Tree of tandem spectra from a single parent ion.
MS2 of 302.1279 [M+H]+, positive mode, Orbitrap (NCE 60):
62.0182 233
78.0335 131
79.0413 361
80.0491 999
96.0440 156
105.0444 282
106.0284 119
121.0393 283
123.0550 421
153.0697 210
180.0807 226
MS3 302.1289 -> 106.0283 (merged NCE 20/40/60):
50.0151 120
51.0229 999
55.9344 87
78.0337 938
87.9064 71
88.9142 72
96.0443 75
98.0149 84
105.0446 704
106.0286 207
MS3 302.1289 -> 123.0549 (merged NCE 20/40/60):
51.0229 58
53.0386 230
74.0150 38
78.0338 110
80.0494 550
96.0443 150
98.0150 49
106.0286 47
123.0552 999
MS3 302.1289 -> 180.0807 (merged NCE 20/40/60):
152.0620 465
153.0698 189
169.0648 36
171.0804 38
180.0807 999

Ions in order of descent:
C19H16N3O+ -(C13H12N2)-> C6H4NO+
C19H16N3O+ -(C13H9N)-> C6H7N2O+
C19H16N3O+ -(C6H6N2O)-> C13H10N+
Which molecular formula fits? C19H15N3O. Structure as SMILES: O=C(NN=Cc1ccc2c3c(cccc13)CC2)c1cccnc1.
